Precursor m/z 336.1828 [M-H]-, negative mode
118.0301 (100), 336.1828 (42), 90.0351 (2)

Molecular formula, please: C19H23N5O. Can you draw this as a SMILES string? N#Cc1cccc(OCCN2CCC(c3n[nH]c(C4CC4)n3)CC2)c1. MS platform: Bruker timsTOF Pro 2. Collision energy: stepped 20/40/60 eV. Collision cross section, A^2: 186.9.
